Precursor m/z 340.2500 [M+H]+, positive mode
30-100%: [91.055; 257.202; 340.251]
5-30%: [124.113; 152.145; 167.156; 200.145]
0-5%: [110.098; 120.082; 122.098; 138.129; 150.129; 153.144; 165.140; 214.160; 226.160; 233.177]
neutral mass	339.2423
candidate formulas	C20H29N5 (+1.3 ppm), C17H30FN5O (-2.1 ppm), C12H33N7O2S (+3.2 ppm); 15 CHNOPSFCl formulas within 10 ppm
formula	C20H29N5
fragments	257.202 C17H25N2+, 233.177 C13H21N4+, 200.145 C14H18N+, 167.156 C10H19N2+, 152.145 C10H18N+, 124.113 C8H14N+, 122.098 C8H12N+, 91.055 C7H7+
smiles	Cn1cnnc1CN1CCC2(CCN(Cc3ccccc3)CC2)CC1
instrument	Bruker timsTOF Pro 2
collision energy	stepped 20/40/60 eV
ccs	191.6
